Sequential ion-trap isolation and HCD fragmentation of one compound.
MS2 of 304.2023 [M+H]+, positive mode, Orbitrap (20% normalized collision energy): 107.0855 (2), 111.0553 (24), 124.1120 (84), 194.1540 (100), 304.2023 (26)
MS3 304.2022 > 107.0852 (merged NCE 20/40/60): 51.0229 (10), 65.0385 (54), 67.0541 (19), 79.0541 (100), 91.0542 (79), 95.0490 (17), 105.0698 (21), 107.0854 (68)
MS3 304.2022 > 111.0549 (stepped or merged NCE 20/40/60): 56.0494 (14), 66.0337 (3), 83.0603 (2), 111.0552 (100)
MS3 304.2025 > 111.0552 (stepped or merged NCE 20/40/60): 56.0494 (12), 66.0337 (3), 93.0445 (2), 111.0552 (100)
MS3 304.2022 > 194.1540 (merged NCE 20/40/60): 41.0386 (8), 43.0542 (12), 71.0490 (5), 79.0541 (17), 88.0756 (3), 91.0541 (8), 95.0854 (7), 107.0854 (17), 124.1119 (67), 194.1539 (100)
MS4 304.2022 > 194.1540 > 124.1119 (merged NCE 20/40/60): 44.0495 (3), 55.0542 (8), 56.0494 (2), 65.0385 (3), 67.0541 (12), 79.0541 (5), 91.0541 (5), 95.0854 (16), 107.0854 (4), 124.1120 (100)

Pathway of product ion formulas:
C17H26N3O2+ -(C9H15N3O2)-> C8H11+
C17H26N3O2+ -(C12H19NO)-> C5H7N2O+
C17H26N3O2+ -(C12H19NO)-> C5H7N2O+
C17H26N3O2+ -(C5H6N2O)-> C12H20NO+ -(C4H6O)-> C8H14N+
FORMULA: C17H25N3O2
SMILES: O(CC12CCCC1CN(C(=O)C(C)C)C2)c1ncc(C)cn1
